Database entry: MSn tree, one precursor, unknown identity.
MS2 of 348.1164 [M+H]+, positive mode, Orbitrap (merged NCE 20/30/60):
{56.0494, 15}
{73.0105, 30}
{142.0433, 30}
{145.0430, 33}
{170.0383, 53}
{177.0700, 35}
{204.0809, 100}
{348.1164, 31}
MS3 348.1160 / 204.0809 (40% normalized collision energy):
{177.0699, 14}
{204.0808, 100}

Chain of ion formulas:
C20H18N3OS+, minus C5H8N2OS gives C15H10N+
formula: C20H17N3OS
smiles: CCC1SC(NN=Cc2c3ccccc3cc3ccccc23)=NC1=O
